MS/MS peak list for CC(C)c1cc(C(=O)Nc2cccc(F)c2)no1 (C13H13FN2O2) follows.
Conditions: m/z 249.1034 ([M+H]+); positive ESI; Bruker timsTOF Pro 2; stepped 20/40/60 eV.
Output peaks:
Faint (up to 5%): 75.023 [C6H3+],83.029
Moderate (5 to 30%): 95.029 [C6H4F+],110.040 [C6H5FN+],138.035 [C7H5FNO+],231.093 [C13H12FN2O+],249.103 [C13H14FN2O2+]
Intense (over 30%): 138.055 [C7H8NO2+]
Collision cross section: 157.3
